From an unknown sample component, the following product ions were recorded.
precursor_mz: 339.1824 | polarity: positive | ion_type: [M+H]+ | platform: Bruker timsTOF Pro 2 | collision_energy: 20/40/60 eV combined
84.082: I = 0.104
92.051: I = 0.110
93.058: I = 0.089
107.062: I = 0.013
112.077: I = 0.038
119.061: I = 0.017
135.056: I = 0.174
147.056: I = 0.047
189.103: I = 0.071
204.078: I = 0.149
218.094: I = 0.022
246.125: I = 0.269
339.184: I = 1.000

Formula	C19H22N4O2
Groups	lactam; urea; benzene ring; pyridine
Smiles	CN(C(=O)NCc1ccncc1)C1CCCN(c2ccccc2)C1=O
